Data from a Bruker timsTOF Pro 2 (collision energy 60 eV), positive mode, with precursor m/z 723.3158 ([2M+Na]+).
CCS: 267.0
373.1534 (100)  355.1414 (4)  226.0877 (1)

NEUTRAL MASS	350.1630
FORMULA	C21H22N2O3
FRAGMENTS	373.1534 C21H22N2NaO3+; 355.1414 C21H20N2NaO2+
GROUPS	amide; lactam; alcohol; benzene ring
SMILES	O=C(CCN1C(=O)CCc2ccccc21)NC1c2ccccc2CC1O
NAME	N-[(1S,2R)-2-hydroxy-2,3-dihydro-1H-inden-1-yl]-3-(2-oxo-1,2,3,4-tetrahydroquinolin-1-yl)propanamide
